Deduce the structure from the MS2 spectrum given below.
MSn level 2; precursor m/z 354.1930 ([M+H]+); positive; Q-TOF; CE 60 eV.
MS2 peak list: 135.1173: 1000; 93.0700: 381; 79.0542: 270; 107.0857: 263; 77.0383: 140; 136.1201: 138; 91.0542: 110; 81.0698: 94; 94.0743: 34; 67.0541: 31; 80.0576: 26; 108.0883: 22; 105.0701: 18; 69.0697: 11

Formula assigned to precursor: C19H24N5O2+
Fragment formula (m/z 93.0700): C7H9+
Write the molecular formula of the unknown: C19H23N5O2
Which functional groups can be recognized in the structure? amide; benzene ring
Which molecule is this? N-(adamantan-1-yl)-2-(5-oxo-4-phenyl-4,5-dihydro-1H-1,2,3,4-tetrazol-1-yl)acetamide
Inferred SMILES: O=C(Cn1nnn(-c2ccccc2)c1=O)NC12CC3CC(CC(C3)C1)C2
